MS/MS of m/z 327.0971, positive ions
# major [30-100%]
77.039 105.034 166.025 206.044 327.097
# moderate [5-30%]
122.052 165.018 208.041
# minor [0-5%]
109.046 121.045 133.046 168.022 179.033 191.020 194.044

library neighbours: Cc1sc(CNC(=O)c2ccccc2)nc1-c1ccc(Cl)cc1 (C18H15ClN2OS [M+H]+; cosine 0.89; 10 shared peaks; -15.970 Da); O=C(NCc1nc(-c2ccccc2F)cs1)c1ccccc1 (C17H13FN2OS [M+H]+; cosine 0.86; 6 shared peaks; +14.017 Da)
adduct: [M+H]+
neutral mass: 326.0889
formula: C18H15FN2OS
fragments: 206.044 C11H9FNS+; 105.034 C7H5O+; 77.039 C6H5+
diagnostic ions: 105.034 = benzoyl, 77.039 = phenyl
smiles: Cc1sc(CNC(=O)c2ccccc2)nc1-c1ccc(F)cc1
instrument: Bruker timsTOF Pro 2
collision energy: 20/40/60 eV combined
ccs: 177.8
